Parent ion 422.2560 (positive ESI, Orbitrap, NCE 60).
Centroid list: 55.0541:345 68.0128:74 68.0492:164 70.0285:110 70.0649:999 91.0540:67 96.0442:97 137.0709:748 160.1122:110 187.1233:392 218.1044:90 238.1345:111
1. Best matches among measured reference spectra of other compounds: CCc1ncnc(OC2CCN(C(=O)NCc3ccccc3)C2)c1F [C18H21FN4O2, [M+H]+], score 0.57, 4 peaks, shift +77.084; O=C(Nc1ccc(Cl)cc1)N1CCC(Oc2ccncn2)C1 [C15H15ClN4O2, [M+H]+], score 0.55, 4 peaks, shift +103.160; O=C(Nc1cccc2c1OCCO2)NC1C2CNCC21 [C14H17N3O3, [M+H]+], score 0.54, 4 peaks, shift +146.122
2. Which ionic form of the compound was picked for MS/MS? [M+H]+
3. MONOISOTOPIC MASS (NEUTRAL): 421.2478
4. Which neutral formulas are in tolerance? C18H36ClF4N3O (+1.0 ppm), C22H36N3O3P (-1.7 ppm), C23H36ClN3O2 (-2.1 ppm), C24H31N5O2 (+2.3 ppm), C18H33F2N5O4 (-3.2 ppm); 25 CHNOPSFCl formulas within 5 ppm
5. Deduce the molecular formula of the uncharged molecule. C24H31N5O2
6. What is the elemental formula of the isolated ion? C24H32N5O2+
7. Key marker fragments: 91.0540 = benzyl/tropylium, 70.0649 = pyrrolinium (proline/pyrrolidine immonium)
8. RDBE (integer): 12
9. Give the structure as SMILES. O=C(NCC1CC1)c1cc(N2CCC(O)C2)nc(N2CCCC(c3ccccc3)C2)n1
